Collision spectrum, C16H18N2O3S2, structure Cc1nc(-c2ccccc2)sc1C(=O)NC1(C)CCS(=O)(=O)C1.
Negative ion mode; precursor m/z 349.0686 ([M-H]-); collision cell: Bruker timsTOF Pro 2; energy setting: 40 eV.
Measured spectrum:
strong (>30%): 70.9964 [C3H3S-] 78.9861 [CH3O2S-] 174.0383 [C10H8NS-]
medium (5-30%): 63.9626 [O2S-]
Collision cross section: 185.5
